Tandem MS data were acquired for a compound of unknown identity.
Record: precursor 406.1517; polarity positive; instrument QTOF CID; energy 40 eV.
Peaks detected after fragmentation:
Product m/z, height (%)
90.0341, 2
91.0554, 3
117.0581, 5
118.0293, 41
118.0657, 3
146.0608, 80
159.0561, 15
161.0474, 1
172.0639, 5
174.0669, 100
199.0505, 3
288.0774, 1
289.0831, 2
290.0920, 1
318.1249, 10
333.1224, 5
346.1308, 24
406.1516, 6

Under [M+H]+, neutral M equals 406.1517 - 1.0073 = 405.1444 Da.
Elemental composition C21H19N5O4 (+1.8 ppm, RDBE 15), picked from 136 formulas within 10 ppm.
Fragments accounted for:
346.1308 C19H16N5O2+, loss of C2H4O2
174.0669 C9H8N3O+, loss of C12H12N2O3
159.0561 C9H7N2O+, loss of C12H13N3O3
146.0608 C9H8NO+, loss of C12H12N4O3
117.0581 C8H7N+, loss of C13H13N4O4
Structural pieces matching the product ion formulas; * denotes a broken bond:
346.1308 *COc1ccc(NC(=O)c2ccc3c(c2)nnn3CC)c2cccnc12
174.0669 *C(=O)c1ccc2c(c1)nnn2CC
159.0561 *Nc1ccc(O*)c2ncccc12
146.0608 *Oc1ccc(*)c2cccnc12
What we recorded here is methyl 2-{[5-(1-ethyl-1H-1,2,3-benzotriazole-5-amido)quinolin-8-yl]oxy}acetate, with formula C21H19N5O4 and SMILES CCn1nnc2cc(C(=O)Nc3ccc(OCC(=O)OC)c4ncccc34)ccc21.
